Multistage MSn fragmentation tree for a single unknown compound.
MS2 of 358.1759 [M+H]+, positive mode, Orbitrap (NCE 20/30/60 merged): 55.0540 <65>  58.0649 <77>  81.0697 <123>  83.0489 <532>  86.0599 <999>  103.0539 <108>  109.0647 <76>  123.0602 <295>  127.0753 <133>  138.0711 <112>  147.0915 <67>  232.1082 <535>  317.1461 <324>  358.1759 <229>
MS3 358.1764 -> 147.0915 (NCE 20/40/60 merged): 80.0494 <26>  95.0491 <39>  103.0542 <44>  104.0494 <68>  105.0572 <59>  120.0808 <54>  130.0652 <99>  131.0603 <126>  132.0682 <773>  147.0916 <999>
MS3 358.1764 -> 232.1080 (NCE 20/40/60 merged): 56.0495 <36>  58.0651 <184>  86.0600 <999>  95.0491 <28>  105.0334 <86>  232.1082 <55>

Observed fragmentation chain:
C19H24N3O4+ -(C10H13NO4)-> C9H11N2+
C19H24N3O4+ -(C7H10O2)-> C12H14N3O2+
Candidate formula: C19H23N3O4
Proposed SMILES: O=C(CCC1CCOC1)N1CCOCC1c1noc(-c2ccccc2)n1
